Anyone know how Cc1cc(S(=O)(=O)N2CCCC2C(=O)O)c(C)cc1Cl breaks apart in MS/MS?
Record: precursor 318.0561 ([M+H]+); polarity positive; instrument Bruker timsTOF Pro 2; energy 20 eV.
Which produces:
strong (>30%): 272.0507 [C12H15ClNO2S+]
medium (5-30%): 139.0312 [C8H8Cl+] 202.9933 [C8H8ClO2S+]
weak (<5%): 70.0651 [C4H8N+] 150.0227 [C4H8NO3S+] 167.0372
